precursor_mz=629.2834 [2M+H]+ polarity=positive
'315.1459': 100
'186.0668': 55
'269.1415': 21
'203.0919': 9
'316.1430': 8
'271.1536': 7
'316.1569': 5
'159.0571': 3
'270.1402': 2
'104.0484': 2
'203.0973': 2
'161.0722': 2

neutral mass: 314.1379
formula: C16H18N4O3
fragments: 315.1459 C16H19N4O3+; 269.1415 C15H17N4O+; 186.0668 C10H8N3O+
rdbe: 10
smiles: c1cc(-n2cncn2)cc(C)c1C(=O)NC1(C(=O)O)CCCC1
instrument: Bruker timsTOF Pro 2
collision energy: 60 eV
ccs: 240.7
